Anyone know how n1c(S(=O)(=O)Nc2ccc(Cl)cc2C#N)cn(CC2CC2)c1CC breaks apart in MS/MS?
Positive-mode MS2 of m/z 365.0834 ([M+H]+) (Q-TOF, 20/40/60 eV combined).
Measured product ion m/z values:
149.109 Th, 5
159.023 Th, 8
213.070 Th, 100
231.080 Th, 14
311.037 Th, 10
365.084 Th, 64
Collision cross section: 182.8
